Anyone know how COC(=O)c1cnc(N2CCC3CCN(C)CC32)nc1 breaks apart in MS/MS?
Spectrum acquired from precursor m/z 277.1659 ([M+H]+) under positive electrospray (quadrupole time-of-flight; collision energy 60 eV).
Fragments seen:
68.0495 267
77.0387 176
79.0291 122
79.0542 165
80.0496 397
81.0573 289
82.0650 195
94.0652 583
96.0811 999
107.0246 195
108.0808 217
134.0354 195
137.0349 465
158.0719 175
166.0619 523
218.0925 133
